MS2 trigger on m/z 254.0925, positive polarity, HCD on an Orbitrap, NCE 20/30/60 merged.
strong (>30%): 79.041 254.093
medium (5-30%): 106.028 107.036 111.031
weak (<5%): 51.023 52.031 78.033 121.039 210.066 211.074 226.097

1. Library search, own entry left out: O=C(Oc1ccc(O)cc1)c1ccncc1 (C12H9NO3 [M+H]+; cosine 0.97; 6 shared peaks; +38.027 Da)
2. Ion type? [M+H]+
3. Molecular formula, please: C14H11N3O2
4. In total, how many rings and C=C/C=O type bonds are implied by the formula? 11
5. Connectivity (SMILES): n1ccc(-c2nc(-c3ccccc3OC)no2)cc1
6. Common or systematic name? 4-[3-(2-methoxyphenyl)-1,2,4-oxadiazol-5-yl]pyridine
